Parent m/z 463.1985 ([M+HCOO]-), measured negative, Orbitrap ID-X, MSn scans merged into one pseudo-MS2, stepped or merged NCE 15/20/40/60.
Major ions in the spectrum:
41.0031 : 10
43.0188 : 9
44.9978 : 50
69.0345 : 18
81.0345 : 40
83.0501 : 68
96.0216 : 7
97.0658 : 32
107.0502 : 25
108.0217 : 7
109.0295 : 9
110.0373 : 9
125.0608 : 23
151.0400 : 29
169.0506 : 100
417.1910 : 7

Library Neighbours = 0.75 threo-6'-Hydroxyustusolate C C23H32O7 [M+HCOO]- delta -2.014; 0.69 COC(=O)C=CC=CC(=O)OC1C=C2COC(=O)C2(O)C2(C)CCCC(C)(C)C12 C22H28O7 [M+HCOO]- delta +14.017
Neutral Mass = 418.1992
Candidate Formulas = C20H31FO8 (0.0 ppm), C19H35ClN4S2 (+2.7 ppm), C23H30O7 (+2.7 ppm), C19H35ClF3O2P (-2.9 ppm); 62 CHNOPSFCl formulas within 5 ppm
Formula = C23H30O7
Precursor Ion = C24H31O9-
Fragments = 169.0506 C8H9O4-; 83.0501 C5H7O-; 44.9978 CHO2-
Class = Organoheterocyclic compounds / Naphthofurans
Np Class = Terpenoids / Sesquiterpenoids / Drimane sesquiterpenoids
Smiles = CC(O)C(=O)C=CC=CC(=O)OC1C=C2COC(=O)C2(O)C2(C)CCCC(C)(C)C12
Name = (E,E)-6-carbonyl-7-hydroxy-2,4-octadienoic acid 6-strobilactone-B ester
